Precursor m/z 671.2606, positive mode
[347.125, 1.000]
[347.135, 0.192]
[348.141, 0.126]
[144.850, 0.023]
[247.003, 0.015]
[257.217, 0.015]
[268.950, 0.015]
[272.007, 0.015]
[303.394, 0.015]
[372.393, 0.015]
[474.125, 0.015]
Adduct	[2M+Na]+
Formula	C15H21ClN4O2
Instrument	Bruker timsTOF Pro 2
Collision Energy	60 eV
Ccs	229.7
